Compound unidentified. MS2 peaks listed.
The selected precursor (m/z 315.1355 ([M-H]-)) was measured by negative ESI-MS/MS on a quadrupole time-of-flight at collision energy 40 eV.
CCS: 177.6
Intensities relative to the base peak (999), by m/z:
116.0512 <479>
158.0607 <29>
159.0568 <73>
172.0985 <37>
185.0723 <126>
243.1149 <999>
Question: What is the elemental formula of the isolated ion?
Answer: C17H19N2O4-
Question: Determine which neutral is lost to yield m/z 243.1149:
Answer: C3H4O2
Question: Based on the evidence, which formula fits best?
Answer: C17H20N2O4
Question: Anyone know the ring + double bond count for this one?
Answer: 9
Question: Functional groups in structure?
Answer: carboxylic acid, amide, benzene ring, indole
Question: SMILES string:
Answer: O=C(O)CCN(C(=O)c1ccc2[nH]ccc2c1)C1CCOCC1
